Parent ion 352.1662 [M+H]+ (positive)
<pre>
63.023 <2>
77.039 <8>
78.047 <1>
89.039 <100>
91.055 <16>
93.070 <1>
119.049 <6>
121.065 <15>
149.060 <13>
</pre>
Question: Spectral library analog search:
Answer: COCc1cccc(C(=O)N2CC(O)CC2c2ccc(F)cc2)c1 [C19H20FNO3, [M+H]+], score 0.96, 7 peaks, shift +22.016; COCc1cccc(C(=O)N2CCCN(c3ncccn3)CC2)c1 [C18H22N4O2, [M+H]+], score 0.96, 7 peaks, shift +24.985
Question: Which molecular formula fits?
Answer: C20H21N3O3
Question: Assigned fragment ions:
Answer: 121.065 C8H9O+; 91.055 C7H7+; 89.039 C7H5+
Question: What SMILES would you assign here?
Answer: CCN(Cc1nc2ccccc2c(=O)[nH]1)C(=O)c1cccc(COC)c1
Question: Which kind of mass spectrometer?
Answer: Bruker timsTOF Pro 2
Question: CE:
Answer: 60 eV
Question: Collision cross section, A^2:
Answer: 187.9
